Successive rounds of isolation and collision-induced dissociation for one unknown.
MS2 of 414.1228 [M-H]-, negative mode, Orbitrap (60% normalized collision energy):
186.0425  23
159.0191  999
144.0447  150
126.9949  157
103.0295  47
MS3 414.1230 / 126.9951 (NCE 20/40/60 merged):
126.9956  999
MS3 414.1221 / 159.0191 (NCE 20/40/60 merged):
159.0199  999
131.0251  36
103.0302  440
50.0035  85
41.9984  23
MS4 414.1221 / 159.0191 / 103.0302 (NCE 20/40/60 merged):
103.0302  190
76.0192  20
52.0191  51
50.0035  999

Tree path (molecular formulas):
C21H21ClN3O4-, minus C15H17N3O3 gives C6H4ClO-
C21H21ClN3O4-, minus C13H18ClNO2 gives C8H3N2O2-, minus C2O2 gives C6H3N2-
Formula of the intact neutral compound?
C21H22ClN3O4
In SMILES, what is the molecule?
CC(Oc1ccccc1Cl)C(=O)Nc1ccc2onc(CN3CCOCC3)c2c1
